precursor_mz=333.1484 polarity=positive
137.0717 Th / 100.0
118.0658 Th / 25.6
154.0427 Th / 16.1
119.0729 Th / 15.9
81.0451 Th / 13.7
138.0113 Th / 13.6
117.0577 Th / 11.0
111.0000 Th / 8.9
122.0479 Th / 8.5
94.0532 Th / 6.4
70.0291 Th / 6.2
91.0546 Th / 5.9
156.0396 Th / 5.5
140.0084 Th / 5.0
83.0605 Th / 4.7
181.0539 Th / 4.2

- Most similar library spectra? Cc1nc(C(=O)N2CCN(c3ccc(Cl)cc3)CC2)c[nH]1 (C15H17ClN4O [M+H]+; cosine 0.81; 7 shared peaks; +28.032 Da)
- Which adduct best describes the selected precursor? [M+H]+
- Which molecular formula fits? C17H21ClN4O
- Structure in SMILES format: CCc1cc(C(=O)N2CCN(c3ccccc3Cl)CC2)n(C)n1
- Instrument: Bruker timsTOF Pro 2
- Which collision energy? 60 eV
- Collision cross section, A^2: 185.2
